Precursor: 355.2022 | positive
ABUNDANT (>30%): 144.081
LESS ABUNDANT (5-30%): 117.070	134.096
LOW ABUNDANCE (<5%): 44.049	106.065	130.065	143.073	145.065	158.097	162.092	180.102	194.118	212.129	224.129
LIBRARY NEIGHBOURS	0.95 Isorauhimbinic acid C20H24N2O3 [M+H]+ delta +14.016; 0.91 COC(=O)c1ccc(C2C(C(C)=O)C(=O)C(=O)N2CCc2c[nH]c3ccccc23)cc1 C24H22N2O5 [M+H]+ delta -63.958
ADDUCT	[M+H]+
FORMULA	C21H26N2O3
NP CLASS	Alkaloids > Tryptophan alkaloids > Yohimbine-like alkaloids
SMILES	COC(=O)C1C(O)CCC2CN3CCc4c([nH]c5ccccc45)C3CC21
INSTRUMENT	Orbitrap ID-X
COLLISION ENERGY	NCE 60
